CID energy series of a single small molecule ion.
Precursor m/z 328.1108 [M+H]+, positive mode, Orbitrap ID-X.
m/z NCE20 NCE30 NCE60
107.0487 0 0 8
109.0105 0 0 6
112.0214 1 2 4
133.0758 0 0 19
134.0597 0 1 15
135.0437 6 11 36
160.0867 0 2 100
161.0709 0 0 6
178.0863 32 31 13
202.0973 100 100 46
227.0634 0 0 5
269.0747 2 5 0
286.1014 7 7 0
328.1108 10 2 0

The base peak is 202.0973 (C11H12N3O+) when the collision energy is low and 160.0867 (C9H10N3+) when it is high.
{"formula": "C17H17N3O2S", "smiles": "CC(=O)Nc1ccc(C2=NN(C(C)=O)C(c3cccs3)C2)cc1"}
